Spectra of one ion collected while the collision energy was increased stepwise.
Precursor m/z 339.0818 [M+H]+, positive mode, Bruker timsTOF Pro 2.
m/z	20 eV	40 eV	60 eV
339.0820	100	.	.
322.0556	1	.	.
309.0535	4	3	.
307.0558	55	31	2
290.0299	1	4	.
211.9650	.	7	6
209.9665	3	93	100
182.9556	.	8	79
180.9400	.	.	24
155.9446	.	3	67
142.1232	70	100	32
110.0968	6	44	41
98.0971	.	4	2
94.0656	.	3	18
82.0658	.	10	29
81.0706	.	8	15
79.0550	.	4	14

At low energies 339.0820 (C14H20BrN4O+) dominates the spectrum; 209.9665 (C7H5BrN3+) does so at high energies.
fragments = 307.0558 C13H16BrN4+, 209.9665 C7H5BrN3+, 182.9556 C6H4BrN2+, 180.9400 C6H2BrN2+, 155.9446 C5H3BrN+, 142.1232 C8H16NO+, 110.0968 C7H12N+, 94.0656 C6H8N+
formula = C14H19BrN4O
smiles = C(#N)c1cc(Br)cnc1NCC1(COC)CCNCC1
name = 5-bromo-2-({[4-(methoxymethyl)piperidin-4-yl]methyl}amino)pyridine-3-carbonitrile
